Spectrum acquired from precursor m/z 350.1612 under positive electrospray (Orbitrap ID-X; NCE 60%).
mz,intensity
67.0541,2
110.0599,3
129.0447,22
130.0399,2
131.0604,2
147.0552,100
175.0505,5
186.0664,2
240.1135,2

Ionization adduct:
[M+H]+
Candidate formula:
C19H19N5O2
Tentative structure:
Cc1ccc(OC2CCCN(C(=O)c3cnc4ccccc4n3)C2)nn1
